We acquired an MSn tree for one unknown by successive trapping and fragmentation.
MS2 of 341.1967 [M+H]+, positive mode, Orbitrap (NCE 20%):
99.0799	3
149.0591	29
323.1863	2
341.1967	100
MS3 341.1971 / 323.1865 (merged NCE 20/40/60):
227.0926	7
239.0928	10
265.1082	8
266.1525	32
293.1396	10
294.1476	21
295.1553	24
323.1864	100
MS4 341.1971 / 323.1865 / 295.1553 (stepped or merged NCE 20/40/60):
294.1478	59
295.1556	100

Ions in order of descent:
C19H25N4O2+, minus H2O gives C19H23N4O+, minus C2H4 gives C17H19N4O+
Formula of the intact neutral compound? C19H24N4O2
What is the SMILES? CCOc1ccc(C(=O)NCc2ccnc(N3CCCCC3)n2)cc1
